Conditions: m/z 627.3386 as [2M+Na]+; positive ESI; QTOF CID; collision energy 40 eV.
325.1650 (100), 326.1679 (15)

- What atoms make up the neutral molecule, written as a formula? C16H22N4O2
